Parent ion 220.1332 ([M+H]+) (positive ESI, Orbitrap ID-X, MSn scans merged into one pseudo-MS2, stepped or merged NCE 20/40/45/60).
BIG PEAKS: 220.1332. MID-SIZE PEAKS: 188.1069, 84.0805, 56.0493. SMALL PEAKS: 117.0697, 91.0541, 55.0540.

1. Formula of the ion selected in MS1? C13H18NO2+
2. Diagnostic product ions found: 91.0541 = benzyl/tropylium; 84.0805 = tetrahydropyridinium (piperidine type)
3. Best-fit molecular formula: C13H17NO2
4. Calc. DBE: 6
5. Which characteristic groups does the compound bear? ester, methoxy, secondary amine, benzene ring, piperidine
6. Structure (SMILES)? COC(=O)c1cccc(C2CCNCC2)c1
